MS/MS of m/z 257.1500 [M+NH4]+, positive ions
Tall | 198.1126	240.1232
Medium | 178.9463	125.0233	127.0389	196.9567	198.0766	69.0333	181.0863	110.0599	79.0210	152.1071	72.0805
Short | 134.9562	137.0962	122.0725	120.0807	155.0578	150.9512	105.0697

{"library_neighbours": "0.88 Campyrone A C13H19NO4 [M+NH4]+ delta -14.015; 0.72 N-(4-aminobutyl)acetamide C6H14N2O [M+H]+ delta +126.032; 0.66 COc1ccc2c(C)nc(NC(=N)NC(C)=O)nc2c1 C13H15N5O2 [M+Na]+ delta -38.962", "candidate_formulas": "C12H17NO4 (+1.7 ppm), C10H19F2NOS (+2.6 ppm), C9H18FNO5 (-3.0 ppm); 4 CHNOPSFCl formulas within 5 ppm", "formula": "C12H17NO4", "neutral_losses": "H3N (ammonia from the adduct) to 240.1232", "rdbe": "5", "class": "Pyrans / Pyranones and derivatives", "groups": "amide, methoxy", "smiles": "COc1cc(C(NC(C)=O)C(C)C)oc(=O)c1", "name": "Campyrone C", "instrument": "Orbitrap ID-X", "collision_energy": "merged NCE 15/20/60"}
